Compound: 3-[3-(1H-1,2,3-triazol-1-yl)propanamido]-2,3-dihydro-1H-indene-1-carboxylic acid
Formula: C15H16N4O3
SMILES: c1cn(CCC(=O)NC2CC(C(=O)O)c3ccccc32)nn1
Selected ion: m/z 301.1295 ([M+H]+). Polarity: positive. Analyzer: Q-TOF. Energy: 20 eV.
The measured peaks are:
72.045 (8, C3H6NO+), 115.055 (12, C9H7+), 117.071 (4, C9H9+), 124.051 (2, C5H6N3O+), 133.066 (31, C9H9O+), 141.078 (100, C5H9N4O+), 161.061 (38, C10H9O2+), 214.087 (2, C13H12NO2+), 232.098 (5, C13H14NO3+), 255.126 (3, C14H15N4O+), 283.120 (3, C15H15N4O2+), 301.130 (6, C15H17N4O3+)
CCS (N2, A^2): 168.1
